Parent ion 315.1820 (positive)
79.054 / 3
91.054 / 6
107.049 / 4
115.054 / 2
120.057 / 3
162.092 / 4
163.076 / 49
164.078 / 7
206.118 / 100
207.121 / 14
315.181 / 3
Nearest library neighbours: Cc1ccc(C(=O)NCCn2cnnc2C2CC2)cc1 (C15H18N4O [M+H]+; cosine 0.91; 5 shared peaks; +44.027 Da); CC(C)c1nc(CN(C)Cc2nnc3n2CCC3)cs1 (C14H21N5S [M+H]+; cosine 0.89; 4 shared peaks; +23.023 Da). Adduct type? [M+H]+. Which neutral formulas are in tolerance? C17H22N4O2 (+1.4 ppm), C9H26N6O4S (+3.5 ppm), C16H26O6 (+5.7 ppm), C13H18N10 (+10.0 ppm); 28 CHNOPSFCl formulas within 10 ppm. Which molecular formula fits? C17H22N4O2. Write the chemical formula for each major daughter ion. 206.118 C12H16NO2+; 163.076 C10H11O2+; 162.092 C10H12NO+; 120.057 C6H6N3+; 91.054 C7H7+. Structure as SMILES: CC(C)c1ccc(O)c(C(=O)NCCn2cnnc2C2CC2)c1. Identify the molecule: N-[2-(3-cyclopropyl-4H-1,2,4-triazol-4-yl)ethyl]-2-hydroxy-5-(propan-2-yl)benzamide. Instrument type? Bruker timsTOF Pro 2. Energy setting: stepped 20/40/60 eV. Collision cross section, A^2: 179.1.
